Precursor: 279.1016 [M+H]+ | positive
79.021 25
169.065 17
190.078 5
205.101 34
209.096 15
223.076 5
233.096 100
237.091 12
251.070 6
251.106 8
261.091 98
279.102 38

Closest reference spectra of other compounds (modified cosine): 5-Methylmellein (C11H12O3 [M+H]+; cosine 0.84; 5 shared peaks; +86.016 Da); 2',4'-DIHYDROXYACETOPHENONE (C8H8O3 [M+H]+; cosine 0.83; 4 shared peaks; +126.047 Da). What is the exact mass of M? 278.0943. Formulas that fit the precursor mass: C18H14O3 (+0.1 ppm), C16H16F2S (+0.9 ppm), C6H14F4N6S (+2.3 ppm), C13H17F3OS (-3.2 ppm); 19 CHNOPSFCl formulas within 5 ppm. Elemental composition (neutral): C18H14O3. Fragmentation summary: 261.091 C18H13O2+; 233.096 C17H13O+; 209.096 C15H13O+; 205.101 C16H13+; 169.065 C12H9O+. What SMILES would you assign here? Cc1cccc2c3c(ccc12)C1=C(C(=O)C3=O)C(C)CO1. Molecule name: Dihydrotanshinone I. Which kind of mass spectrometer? Orbitrap ID-X. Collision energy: NCE 30%.
